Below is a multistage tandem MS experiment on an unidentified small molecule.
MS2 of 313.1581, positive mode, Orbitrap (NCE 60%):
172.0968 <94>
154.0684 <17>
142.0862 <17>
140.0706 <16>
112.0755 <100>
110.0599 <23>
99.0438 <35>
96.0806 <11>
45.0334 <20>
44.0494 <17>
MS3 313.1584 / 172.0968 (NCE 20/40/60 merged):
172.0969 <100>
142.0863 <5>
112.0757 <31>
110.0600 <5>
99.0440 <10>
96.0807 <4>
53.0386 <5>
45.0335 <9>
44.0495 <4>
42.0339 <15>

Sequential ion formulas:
C15H25N2O3S+, minus C7H11NS gives C8H14NO3+
Identify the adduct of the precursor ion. [M+H]+
Elemental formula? C15H24N2O3S
Suggested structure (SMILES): COC1(C(=O)O)CCN(Cc2nc(C(C)(C)C)cs2)CC1
